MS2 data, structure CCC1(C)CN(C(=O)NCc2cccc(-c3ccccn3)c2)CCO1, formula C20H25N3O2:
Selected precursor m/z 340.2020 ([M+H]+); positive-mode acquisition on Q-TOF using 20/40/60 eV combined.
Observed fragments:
340.2027 / 73 (C20H26N3O2+)
211.0873 / 100 (C13H11N2O+)
185.1079 / 5 (C12H13N2+)
168.0813 / 82 (C12H10N+)
167.0735 / 44 (C12H9N+)
141.0704 / 3
130.1232 / 82 (C7H16NO+)
128.1075 / 4 (C7H14NO+)
112.1126 / 3 (C7H14N+)
74.0608 / 2 (C3H8NO+)
70.0659 / 3 (C4H8N+)
69.0707 / 3 (C5H9+)
Collision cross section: 180.0
